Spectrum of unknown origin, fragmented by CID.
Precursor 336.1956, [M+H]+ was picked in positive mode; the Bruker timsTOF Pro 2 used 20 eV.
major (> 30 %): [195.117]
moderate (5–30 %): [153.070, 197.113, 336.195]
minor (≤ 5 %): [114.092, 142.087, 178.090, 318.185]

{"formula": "C14H29N3O4S", "name": "2,2-dimethyl-N-[({3-[N-(propan-2-yl)methanesulfonamido]propyl}carbamoyl)methyl]propanamide", "smiles": "CC(C)N(CCCNC(=O)CNC(=O)C(C)(C)C)S(C)(=O)=O"}
